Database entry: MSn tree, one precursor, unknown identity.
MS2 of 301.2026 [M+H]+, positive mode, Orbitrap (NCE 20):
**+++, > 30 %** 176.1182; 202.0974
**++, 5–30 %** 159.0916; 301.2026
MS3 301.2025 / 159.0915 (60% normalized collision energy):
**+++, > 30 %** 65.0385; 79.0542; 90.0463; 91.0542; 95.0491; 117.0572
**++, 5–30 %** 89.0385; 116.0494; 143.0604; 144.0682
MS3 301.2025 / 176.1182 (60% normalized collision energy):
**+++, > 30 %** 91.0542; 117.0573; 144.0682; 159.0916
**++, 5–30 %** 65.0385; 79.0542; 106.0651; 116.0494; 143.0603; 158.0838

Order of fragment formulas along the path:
C17H25N4O+, minus C7H14N2O gives C10H11N2+
C17H25N4O+, minus C7H11NO gives C10H14N3+
What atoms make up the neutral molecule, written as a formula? C17H24N4O. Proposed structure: N(CC1CCCC1)C(=O)NCc1nc2cc(C)ccc2n1C.
